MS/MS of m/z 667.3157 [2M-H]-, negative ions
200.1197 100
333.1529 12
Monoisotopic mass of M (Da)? 334.1605. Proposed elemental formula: C17H20F2N4O. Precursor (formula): C34H39F4N8O2-. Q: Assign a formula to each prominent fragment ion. 333.1529 C17H19F2N4O-, 200.1197 C12H14N3-. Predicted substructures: urea, benzene ring, piperidine, imidazole. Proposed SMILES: O=C(NC1CC(F)(F)C1)N1CCC(c2nc3ccccc3[nH]2)CC1. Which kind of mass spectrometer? Bruker timsTOF Pro 2. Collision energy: 40 eV. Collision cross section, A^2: 248.0.
